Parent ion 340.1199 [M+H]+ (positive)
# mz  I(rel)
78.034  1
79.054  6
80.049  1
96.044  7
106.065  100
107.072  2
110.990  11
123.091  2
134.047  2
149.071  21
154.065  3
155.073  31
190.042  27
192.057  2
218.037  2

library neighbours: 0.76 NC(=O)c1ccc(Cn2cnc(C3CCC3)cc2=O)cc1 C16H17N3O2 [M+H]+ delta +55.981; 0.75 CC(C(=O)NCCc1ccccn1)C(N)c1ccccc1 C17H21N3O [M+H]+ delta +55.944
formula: C19H18ClN3O
precursor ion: C19H19ClN3O+
fragments: 190.042 C11H9ClN+; 155.073 C11H9N+; 106.065 C7H8N+
groups: amide, benzene ring, pyridine, aryl chloride
smiles: c1ccc(CC(=O)NC(C)c2cccnc2)n1-c1cccc(Cl)c1
instrument: Orbitrap ID-X
collision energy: NCE 60%
